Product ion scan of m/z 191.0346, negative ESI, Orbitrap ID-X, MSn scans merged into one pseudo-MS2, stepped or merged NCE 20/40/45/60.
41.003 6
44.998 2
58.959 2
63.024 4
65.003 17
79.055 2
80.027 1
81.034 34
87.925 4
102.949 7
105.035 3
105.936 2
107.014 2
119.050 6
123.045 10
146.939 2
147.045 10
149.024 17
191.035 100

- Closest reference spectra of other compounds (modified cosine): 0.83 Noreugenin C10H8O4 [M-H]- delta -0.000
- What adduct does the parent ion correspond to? [M-H]-
- Provide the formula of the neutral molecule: C10H8O4
- Any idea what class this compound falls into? Phenylpropanoids and polyketides / Isocoumarins and derivatives
- Deduced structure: Cc1cc2cc(O)cc(O)c2c(=O)o1
- What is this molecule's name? 3,4-Dehydro-6-hydroxymellein
- Name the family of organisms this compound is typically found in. Ceratocystidaceae
